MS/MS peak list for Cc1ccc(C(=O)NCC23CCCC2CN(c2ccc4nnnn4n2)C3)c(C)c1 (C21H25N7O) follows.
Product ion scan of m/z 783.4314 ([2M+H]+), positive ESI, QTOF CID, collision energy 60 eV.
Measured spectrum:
strong (>30%): 133.0655 [C9H9O+] 336.2077 392.2210 [C21H26N7O+]
medium (5-30%): 175.1230 187.1243 271.1807 [C17H23N2O+]
weak (<5%): 105.0705 [C8H9+] 146.0845 [C9H10N2+] 174.1161 203.1297
